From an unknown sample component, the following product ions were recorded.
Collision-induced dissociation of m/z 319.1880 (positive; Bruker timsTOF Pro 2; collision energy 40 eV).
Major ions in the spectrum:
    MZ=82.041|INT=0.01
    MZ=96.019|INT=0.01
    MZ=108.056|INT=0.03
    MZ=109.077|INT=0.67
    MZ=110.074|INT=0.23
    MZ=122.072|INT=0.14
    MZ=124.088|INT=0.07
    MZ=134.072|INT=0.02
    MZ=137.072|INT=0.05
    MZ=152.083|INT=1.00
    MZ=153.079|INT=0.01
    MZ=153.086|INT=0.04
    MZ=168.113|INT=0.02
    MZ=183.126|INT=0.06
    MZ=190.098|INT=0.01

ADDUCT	[M+H]+
FORMULA	C15H22N6O2
GROUPS	amide; pyrazole
SMILES	Cc1c(CC(=O)N(C)CC2OCCC2c2ncn[nH]2)cnn1C
